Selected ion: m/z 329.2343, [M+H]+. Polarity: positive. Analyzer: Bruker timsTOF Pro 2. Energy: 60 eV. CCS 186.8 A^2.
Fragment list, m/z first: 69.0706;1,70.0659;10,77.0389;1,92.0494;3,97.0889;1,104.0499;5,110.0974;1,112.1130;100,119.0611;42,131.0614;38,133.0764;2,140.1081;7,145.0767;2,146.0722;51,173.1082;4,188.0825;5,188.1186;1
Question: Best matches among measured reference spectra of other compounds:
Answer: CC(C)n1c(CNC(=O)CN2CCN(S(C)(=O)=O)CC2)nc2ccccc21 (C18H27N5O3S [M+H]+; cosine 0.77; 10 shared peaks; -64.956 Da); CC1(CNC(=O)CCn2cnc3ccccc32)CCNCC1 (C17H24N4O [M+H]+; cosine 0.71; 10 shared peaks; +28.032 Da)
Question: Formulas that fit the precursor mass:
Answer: C16H29FN4O2 (-1.3 ppm), C19H28N4O (+2.2 ppm), C18H33ClN2O (-3.4 ppm); 13 CHNOPSFCl formulas within 10 ppm
Question: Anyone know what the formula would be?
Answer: C19H28N4O
Question: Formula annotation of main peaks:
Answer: 146.0722 C8H8N3+, 119.0611 C7H7N2+, 112.1130 C7H14N+
Question: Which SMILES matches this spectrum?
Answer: CC1CCN(CC(=O)NCc2nc3ccccc3n2C(C)C)CC1
